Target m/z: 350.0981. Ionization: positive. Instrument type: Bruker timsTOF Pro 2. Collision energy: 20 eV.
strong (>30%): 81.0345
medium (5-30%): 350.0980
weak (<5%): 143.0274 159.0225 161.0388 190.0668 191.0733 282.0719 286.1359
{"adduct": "[M+H]+", "formula": "C16H16FN3O3S", "smiles": "Cc1nc(S(=O)(=O)N(Cc2ccco2)c2cccc(F)c2)cn1C"}
